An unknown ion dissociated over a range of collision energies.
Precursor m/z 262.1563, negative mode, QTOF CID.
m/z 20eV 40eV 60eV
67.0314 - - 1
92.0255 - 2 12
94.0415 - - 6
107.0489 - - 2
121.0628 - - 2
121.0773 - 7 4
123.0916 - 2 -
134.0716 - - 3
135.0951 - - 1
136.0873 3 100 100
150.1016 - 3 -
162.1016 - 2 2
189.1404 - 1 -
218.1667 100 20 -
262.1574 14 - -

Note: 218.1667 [C13H20N3-] is the top peak at low CE, replaced by 136.0873 [C7H10N3-] once the energy is high.
adduct	[M-H]-
fragments	218.1667 C13H20N3-; 136.0873 C7H10N3-; 92.0255 C4H2N3-
formula	C14H21N3O2
smiles	CC(C)c1nccc(N2CCCCC2CC(=O)O)n1
name	2-{1-[2-(propan-2-yl)pyrimidin-4-yl]piperidin-2-yl}acetic acid
